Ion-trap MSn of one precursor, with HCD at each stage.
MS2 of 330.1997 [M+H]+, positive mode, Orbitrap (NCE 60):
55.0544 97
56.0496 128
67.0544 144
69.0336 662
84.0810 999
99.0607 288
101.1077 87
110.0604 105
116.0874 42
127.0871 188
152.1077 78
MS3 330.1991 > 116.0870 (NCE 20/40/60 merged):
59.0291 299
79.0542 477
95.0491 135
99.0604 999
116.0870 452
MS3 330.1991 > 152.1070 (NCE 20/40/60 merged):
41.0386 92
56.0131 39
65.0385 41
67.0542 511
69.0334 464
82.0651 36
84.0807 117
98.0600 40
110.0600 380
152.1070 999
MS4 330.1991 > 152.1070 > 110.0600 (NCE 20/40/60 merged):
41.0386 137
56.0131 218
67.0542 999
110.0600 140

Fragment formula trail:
C16H26F2N3O2+ -(C10H15FN2O2)-> C6H11FN+
C16H26F2N3O2+ -(C7H12F2N2O)-> C9H14NO+ -(C3H6)-> C6H8NO+
MolecularFormula: C16H25F2N3O2. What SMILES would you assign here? O=C(NC1CCN(C(=O)C2CC2)CC1)NC1CCC(F)(F)CC1.
